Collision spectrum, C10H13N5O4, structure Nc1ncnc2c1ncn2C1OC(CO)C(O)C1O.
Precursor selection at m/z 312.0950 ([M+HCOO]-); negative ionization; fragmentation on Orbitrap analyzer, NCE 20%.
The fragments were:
  44.998 (301)
  134.047 (633) [C5H4N5-]
  176.057 (29) [C7H6N5O-]
  234.062 (21) [C9H8N5O3-]
  266.088 (1000) [C10H12N5O4-]
